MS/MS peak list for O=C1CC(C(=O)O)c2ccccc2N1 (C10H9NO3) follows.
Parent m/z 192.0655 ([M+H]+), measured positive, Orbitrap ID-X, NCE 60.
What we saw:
Mass|relative abundance %|assignment
91.054|23|C7H7+
95.049|7|
104.049|6|C7H6N+
117.057|4|C8H7N+
118.065|11|C8H8N+
119.049|4|C8H7O+
128.049|100|C9H6N+
132.044|9|C8H6NO+
146.060|67|C9H8NO+
